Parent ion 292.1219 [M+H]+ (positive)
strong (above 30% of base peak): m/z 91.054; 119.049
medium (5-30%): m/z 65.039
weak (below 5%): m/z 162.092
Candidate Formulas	C15H18ClN3O (+2.7 ppm), C13H14FN5O2 (+5.1 ppm), C9H19F2NO7 (+5.7 ppm), C10H18ClF4N3 (+7.2 ppm); 28 CHNOPSFCl formulas within 10 ppm
Formula	C15H18ClN3O
Fragments	119.049 C8H7O+; 91.054 C7H7+
Smiles	c1(C)nn(CCNC(=O)c2ccc(C)cc2)c(C)c1Cl
Name	N-[2-(4-chloro-3,5-dimethyl-1H-pyrazol-1-yl)ethyl]-4-methylbenzamide
Instrument	Bruker timsTOF Pro 2
Collision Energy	60 eV
Ccs	169.1
